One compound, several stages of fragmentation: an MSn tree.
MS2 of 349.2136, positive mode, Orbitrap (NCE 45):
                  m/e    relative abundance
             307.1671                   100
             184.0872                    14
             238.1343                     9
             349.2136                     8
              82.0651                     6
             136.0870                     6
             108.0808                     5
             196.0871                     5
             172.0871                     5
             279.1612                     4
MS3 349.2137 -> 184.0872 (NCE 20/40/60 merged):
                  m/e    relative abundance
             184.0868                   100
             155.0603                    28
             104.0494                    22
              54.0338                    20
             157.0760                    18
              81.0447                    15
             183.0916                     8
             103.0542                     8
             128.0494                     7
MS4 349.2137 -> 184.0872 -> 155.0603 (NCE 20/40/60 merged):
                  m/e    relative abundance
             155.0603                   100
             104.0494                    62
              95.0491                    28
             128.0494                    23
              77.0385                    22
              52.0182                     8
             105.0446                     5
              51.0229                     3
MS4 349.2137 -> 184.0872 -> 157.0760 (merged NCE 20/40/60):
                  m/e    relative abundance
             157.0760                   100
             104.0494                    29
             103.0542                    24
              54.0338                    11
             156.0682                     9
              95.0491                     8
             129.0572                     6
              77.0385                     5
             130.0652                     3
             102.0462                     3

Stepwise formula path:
C20H25N6+ -(C9H15N3)-> C11H10N3+ -(CH3N)-> C10H7N2+
C20H25N6+ -(C9H15N3)-> C11H10N3+ -(CHN)-> C10H9N2+
Adduct: [M+H]+
Formula: C20H24N6
Smiles: CC(C)n1cnnc1C1CCN(c2ccnc(-c3ccccc3)n2)CC1
